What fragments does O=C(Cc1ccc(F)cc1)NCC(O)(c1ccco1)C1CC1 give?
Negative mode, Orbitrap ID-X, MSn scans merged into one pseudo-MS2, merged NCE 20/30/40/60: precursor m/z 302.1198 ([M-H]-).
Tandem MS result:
strong (>30%): 109.0458 [C7H6F-] 124.0401 [C6H6NO2-] 234.0925 302.1175
medium (5-30%): 41.9983 [CNO-] 134.0246 [C7H4NO2-] 135.0250 [C8H4FO-] 211.0635
